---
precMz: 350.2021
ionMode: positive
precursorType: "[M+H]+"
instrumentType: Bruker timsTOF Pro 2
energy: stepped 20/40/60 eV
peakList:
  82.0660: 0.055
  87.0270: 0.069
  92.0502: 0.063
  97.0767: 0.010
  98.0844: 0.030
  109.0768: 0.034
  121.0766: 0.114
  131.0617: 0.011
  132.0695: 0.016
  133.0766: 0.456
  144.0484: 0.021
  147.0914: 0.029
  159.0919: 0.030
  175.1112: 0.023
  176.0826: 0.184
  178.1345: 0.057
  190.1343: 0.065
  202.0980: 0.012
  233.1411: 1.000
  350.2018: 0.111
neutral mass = 349.1936
precursor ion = C17H28N5OS+
fragments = 233.1411 C12H17N4O+; 176.0826 C9H10N3O+; 133.0766 C8H9N2+
formula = C17H27N5OS
rdbe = 7
groups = tertiary amine; aniline nitrogen; urea; thioether; pyridine; piperazine
smiles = c1cnc(N2CCN(C)CC2)c(CNC(=O)N(C)C2CCSC2)c1
